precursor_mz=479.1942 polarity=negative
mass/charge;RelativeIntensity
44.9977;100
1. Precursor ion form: [M+HCOO]-
2. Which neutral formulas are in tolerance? C24H26N4O4 (+1.4 ppm), C16H36ClN2O7P (+2.6 ppm), C14H27FN10O3S (-2.8 ppm); 80 CHNOPSFCl formulas within 5 ppm
3. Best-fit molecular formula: C24H26N4O4
4. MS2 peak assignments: 44.9977 CHO2-
5. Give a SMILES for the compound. O=C(OC)c1ccc2c(=O)n(CCc3ccccc3)c(N3CCC(C(N)=O)CC3)nc2c1
6. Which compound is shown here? METHYL 2-(4-CARBAMOYLPIPERIDIN-1-YL)-4-OXO-3-(2-PHENYLETHYL)-3,4-DIHYDROQUINAZOLINE-7-CARBOXYLATE
7. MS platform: Orbitrap ID-X
8. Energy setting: NCE 15
